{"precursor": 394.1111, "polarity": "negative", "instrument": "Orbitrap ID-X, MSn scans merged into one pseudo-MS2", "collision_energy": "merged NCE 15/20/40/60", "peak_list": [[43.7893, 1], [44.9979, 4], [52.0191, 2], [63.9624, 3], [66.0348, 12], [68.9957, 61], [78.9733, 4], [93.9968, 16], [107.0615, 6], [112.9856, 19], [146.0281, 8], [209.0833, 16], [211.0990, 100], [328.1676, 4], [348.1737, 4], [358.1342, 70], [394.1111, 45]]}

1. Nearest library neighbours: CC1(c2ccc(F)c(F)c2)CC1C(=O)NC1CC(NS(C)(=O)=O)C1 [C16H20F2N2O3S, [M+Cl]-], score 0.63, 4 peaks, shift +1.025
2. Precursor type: [M+Cl]-
3. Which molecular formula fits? C17H21N5O2S
4. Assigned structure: CS(=O)(=O)NC1CC(Nc2nc(-c3cccnc3)nc3c2CCC3)C1
